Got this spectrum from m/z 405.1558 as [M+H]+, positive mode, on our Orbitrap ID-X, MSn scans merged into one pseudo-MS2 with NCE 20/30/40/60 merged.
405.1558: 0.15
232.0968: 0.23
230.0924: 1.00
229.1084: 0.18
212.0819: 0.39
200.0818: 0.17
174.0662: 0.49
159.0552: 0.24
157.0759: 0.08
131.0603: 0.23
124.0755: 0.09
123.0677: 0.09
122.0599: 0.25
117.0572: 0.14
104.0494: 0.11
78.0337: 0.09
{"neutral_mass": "404.1485", "candidate_formulas": "C21H28Cl2F2O (0.0 ppm), C22H20N4O4 (+0.2 ppm), C15H26ClN6O3P (-1.8 ppm), C11H22F6N4O5 (-2.3 ppm), C23H16N8 (-3.1 ppm); 78 CHNOPSFCl formulas within 5 ppm", "formula": "C22H20N4O4", "rdbe": "15", "groups": "amide, benzene ring, pyridine", "smiles": "O=C(CC1COc2ccccc2O1)N1CC(n2nc(-c3ccncc3)ccc2=O)C1"}
